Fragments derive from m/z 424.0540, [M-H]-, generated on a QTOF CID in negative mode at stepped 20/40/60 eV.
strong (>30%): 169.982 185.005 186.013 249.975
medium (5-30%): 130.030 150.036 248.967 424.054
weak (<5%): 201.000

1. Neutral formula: C18H17ClFN3O4S
2. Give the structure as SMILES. CC(=O)Nc1cc(F)c(S(=O)(=O)N2c3ccccc3NC(=O)C2(C)C)cc1Cl
3. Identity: N-{2-chloro-4-[(2,2-dimethyl-3-oxo-1,2,3,4-tetrahydroquinoxalin-1-yl)sulfonyl]-5-fluorophenyl}acetamide
